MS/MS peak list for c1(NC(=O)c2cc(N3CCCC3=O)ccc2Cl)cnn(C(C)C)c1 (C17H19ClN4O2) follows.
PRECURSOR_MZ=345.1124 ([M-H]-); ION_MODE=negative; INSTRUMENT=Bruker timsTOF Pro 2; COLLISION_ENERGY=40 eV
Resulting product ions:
TALL (over 30%): m/z 107.0133; 108.0199
MEDIUM (5 to 30%): m/z 123.0551; 150.0682
Ion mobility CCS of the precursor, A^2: 193.9
